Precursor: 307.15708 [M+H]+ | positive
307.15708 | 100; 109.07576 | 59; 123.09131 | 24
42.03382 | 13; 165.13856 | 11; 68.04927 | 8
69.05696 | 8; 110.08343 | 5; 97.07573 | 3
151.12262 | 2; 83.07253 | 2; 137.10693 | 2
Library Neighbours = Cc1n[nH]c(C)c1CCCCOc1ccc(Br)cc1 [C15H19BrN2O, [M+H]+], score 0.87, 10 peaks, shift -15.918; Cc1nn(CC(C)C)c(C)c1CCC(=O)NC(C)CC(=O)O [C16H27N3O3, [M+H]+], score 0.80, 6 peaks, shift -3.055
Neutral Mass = 306.1499
Formula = C17H23ClN2O
Fragments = 165.13856 C10H17N2+; 123.09131 C7H11N2+; 110.08343 C6H10N2+; 109.07576 C6H9N2+; 97.07573 C5H9N2+
Rdbe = 7
Smiles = Cc1ccc(OCCCCCc2c(C)n[nH]c2C)c(Cl)c1
Instrument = Orbitrap ID-X, MSn scans merged into one pseudo-MS2
Collision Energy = stepped or merged NCE 15/20/40/45/60
